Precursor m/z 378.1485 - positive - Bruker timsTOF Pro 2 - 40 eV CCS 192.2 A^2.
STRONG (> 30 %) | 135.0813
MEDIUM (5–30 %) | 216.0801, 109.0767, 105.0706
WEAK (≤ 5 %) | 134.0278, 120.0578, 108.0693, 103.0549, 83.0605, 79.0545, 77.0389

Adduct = [M+H]+
Fragments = 135.0813 C9H11O+; 109.0767 C6H9N2+; 105.0706 C8H9+
Formula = C18H23N3O4S
Groups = amide; methoxy; benzene ring; pyrazole
Smiles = N1(C(=O)C(C)c2cccc(OC)c2)CCS(=O)(=O)CC1c1cnn(C)c1
